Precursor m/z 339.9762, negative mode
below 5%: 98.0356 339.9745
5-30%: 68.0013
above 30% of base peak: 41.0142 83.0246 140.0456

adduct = [M-H]-
neutral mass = 340.9834
formula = C12H12BrN3O2S
precursor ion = C12H11BrN3O2S-
rdbe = 8
smiles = C1(c2ccc(Br)cc2)SC(NC(C)=O)=NN1C(C)=O
instrument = Orbitrap ID-X, MSn scans merged into one pseudo-MS2
collision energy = NCE 15/20/40/60 merged
